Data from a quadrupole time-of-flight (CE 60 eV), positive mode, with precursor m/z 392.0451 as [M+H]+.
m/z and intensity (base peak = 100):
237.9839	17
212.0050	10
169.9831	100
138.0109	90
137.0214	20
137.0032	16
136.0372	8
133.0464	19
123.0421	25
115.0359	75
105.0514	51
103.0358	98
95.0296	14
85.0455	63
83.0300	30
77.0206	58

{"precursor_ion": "C15H14ClF3N3O2S+", "fragments": "237.9839 C9H5ClN3OS+, 137.0214 C5H4F3O+, 133.0464 C6H7F2O+, 123.0421 C5H6F3+, 115.0359 C6H5F2+, 105.0514 C5H7F2+, 103.0358 C5H5F2+, 77.0206 C3H3F2+", "formula": "C15H13ClF3N3O2S", "smiles": "O=C(Nc1nc(-c2ccccc2Cl)ns1)C1(C(F)(F)F)CCOCC1"}
